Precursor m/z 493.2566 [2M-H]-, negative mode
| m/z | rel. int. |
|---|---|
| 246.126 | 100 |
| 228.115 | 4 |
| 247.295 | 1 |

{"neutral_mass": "247.1321", "formula": "C13H17N3O2", "groups": "amide, primary amine, pyridine", "smiles": "NC1CC(C(=O)NCc2cncc(O)c2)C2CC12", "instrument": "Bruker timsTOF Pro 2", "collision_energy": "40 eV", "ccs": "223.0"}
